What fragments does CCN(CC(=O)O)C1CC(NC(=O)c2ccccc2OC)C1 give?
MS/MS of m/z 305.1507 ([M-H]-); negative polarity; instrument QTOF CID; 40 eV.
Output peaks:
77.039 [4] = C6H5-, 93.035 [38] = C6H5O-, 102.056 [73] = C4H8NO2-, 118.029 [4] = C7H4NO-, 128.072 [14] = C6H10NO2-
136.041 [7] = C7H6NO2-, 150.056 [5] = C8H8NO2-, 162.056 [100] = C9H8NO2-, 188.071 [13] = C11H10NO2-, 190.087 [4] = C11H12NO2-
217.099 [85] = C12H13N2O2-, 245.129 [4] = C14H17N2O2-
CCS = 174.4
